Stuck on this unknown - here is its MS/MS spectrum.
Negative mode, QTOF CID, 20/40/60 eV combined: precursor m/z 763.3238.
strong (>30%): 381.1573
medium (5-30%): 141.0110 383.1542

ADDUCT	[2M-H]-
FORMULA	C19H27ClN2O4
GROUPS	carboxylic acid, amide, tertiary amine, benzene ring, piperidine, aryl chloride
SMILES	CCN(CC(=O)O)C1CCN(C(=O)C(C)Oc2cc(C)ccc2Cl)CC1
NAME	2-({1-[2-(2-chloro-5-methylphenoxy)propanoyl]piperidin-4-yl}(ethyl)amino)acetic acid
